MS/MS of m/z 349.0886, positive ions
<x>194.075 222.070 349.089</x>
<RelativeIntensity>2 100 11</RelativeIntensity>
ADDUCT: [M+H]+
NEUTRAL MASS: 348.0812
FORMULA: C16H17ClN4OS
FRAGMENTS: 222.070 C10H12N3OS+
RDBE: 10
GROUPS: amide, thioether, benzene ring, pyrrolidine, aryl chloride
SMILES: O=C(CSc1ccc(N2CCCC2)nn1)Nc1ccc(Cl)cc1
NAME: N~1~-(4-CHLOROPHENYL)-2-{[6-(1-PYRROLIDINYL)-3-PYRIDAZINYL]SULFANYL}ACETAMIDE
INSTRUMENT: Orbitrap ID-X
COLLISION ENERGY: NCE 20%
